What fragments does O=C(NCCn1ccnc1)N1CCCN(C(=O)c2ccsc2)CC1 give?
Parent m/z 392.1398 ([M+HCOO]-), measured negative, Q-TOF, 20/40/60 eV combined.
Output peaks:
mz <- c(82.9965, 126.0014, 209.0756, 346.1354)
intensity <- c(20, 16, 100, 84)
CCS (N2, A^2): 192.1
